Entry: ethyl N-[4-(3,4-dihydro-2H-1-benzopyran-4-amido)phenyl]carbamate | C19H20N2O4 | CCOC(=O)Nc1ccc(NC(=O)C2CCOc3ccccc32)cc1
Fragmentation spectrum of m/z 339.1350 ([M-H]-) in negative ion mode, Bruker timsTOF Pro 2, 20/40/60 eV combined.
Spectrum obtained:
strong (>30%): 339.136 179.082 133.066 106.054 205.062 159.046 159.020 133.041
medium (5-30%): 293.093 131.050
weak (<5%): 117.034 107.050
Collision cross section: 191.2
